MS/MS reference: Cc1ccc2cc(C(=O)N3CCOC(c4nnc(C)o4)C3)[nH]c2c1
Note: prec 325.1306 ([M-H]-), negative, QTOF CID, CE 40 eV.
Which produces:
ions = [
    (83.0243, 11),
    (129.0577, 6),
    (130.0666, 100),
    (155.0611, 3),
    (157.0509, 3),
    (169.0772, 3),
    (174.0563, 2),
    (195.0927, 8),
    (199.0878, 9),
    (213.1042, 2)
]
CCS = 177.8
